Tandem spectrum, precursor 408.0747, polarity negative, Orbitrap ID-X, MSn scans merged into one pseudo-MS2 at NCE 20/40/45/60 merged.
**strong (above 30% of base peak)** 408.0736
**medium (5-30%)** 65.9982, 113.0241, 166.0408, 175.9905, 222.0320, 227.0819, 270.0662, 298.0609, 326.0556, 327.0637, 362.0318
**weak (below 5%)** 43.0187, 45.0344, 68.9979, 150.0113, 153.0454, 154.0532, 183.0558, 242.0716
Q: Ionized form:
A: [M-H]-
Q: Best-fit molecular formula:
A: C21H16ClN3O4
Q: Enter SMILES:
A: CCOC(=O)c1c(Nc2ccccc2Cl)oc(C=C2C=Nc3ncccc32)c1O
Q: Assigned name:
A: Cdc7-IN-1
